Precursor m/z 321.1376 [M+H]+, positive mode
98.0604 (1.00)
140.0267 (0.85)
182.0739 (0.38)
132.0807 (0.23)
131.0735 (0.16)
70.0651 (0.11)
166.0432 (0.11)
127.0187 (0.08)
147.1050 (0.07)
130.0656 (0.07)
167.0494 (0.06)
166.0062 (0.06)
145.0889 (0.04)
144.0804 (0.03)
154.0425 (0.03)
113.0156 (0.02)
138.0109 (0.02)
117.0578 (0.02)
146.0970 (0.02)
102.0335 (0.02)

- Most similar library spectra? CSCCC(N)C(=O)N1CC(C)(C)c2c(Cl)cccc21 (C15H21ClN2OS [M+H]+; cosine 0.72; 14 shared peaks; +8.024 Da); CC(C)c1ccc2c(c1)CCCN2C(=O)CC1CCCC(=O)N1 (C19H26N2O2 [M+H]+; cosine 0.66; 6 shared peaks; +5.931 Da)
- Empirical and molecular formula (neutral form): C17H21ClN2O2
- Which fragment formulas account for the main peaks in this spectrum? 182.0739 C10H13ClN+; 140.0267 C7H7ClN+; 98.0604 C5H8NO+
- Groups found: amide; lactam; benzene ring; aryl chloride
- Which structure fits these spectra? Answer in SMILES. CC1(C)CN(C(=O)CC2CCCC(=O)N2)c2cccc(Cl)c21
- Name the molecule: 6-[2-(4-chloro-3,3-dimethyl-2,3-dihydro-1H-indol-1-yl)-2-oxoethyl]piperidin-2-one
- Instrument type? Bruker timsTOF Pro 2
- Collision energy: 60 eV
- Collision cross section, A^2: 182.0
